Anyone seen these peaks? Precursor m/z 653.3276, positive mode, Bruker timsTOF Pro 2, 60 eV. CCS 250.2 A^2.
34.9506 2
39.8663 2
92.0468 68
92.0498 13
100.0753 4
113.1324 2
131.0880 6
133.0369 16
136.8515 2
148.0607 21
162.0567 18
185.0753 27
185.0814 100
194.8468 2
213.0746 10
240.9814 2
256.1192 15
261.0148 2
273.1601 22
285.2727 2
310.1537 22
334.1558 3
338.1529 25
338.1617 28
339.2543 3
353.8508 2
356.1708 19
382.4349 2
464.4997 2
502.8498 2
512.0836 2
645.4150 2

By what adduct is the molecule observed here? [2M+Na]+. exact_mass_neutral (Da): 315.1695. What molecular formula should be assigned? C16H21N5O2. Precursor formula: C32H42N10NaO4+. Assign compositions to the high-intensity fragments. 256.1192 C13H14N5O+, 213.0746 C9H10N4NaO+, 162.0567 C9H8NO2+, 92.0498 C6H6N+, 92.0468 C4H7NNa+. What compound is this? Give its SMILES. CCC1CN(C(=O)Cn2nnnc2C(C)C)c2ccccc2O1.
